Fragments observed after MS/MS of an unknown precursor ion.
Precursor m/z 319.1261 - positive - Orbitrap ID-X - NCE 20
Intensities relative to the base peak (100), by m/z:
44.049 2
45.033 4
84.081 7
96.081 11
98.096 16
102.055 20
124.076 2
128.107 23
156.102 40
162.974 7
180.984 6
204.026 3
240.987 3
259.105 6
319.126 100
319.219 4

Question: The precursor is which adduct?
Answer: [M+H]+
Question: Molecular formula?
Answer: C14H17F3N2O3
Question: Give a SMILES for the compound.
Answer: COCC(=O)N1CCC(COc2cccc(C(F)(F)F)n2)C1
Question: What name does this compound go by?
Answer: 2-methoxy-1-[3-({[6-(trifluoromethyl)pyridin-2-yl]oxy}methyl)pyrrolidin-1-yl]ethan-1-one
